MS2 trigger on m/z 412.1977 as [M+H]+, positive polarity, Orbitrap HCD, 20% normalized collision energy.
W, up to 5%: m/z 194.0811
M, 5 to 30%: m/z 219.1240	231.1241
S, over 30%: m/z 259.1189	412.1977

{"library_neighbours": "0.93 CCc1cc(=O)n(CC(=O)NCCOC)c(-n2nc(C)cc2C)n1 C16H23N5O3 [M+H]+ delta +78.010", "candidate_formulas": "C13H26F5N5O4 (-0.2 ppm), C21H25N5O4 (-0.6 ppm), C13H29N7O6S (+1.0 ppm), C15H26N9O3P (+1.9 ppm), C14H31ClN7O3P (-2.5 ppm); 44 CHNOPSFCl formulas within 5 ppm", "formula": "C21H25N5O4", "groups": "amide; methoxy; benzene ring; pyrazole; pyrimidine", "smiles": "n1c(C)c(C)c(=O)n(CC(=O)Nc2ccc(OC)cc2OC)c1-n1nc(C)cc1C"}
